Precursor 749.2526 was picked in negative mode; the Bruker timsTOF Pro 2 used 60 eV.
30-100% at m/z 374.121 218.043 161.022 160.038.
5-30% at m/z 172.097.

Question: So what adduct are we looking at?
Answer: [2M-H]-
Question: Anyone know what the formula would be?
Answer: C17H20F3NO5
Question: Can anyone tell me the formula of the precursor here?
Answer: C34H39F6N2O10-
Question: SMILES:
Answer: O=C(COc1ccccc1C(F)(F)F)NCC(C(=O)O)C1CCOCC1
